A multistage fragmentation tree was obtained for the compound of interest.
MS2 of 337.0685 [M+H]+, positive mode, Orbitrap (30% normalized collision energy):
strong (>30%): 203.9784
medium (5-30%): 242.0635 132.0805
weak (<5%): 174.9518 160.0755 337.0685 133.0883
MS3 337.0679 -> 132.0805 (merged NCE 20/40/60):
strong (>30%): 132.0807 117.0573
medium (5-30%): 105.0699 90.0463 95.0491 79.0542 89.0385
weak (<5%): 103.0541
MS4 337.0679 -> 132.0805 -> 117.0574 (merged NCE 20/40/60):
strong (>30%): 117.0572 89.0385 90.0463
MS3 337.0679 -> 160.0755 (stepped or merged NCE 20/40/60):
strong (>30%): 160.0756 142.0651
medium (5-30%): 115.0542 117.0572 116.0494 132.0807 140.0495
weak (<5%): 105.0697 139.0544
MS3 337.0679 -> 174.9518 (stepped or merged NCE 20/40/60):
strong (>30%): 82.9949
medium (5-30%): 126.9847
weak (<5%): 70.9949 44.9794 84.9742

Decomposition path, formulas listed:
C15H17N2O3S2+ -(C6H7NO3S2)-> C9H10N+ -(CH3)-> C8H7N+
C15H17N2O3S2+ -(C5H7NO2S2)-> C10H10NO+
C15H17N2O3S2+ -(C10H14N2)-> C5H3O3S2+
{"formula": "C15H16N2O3S2", "smiles": "O=S(=O)(NC)c1csc(C(=O)N2CCc3cccc(C)c32)c1"}
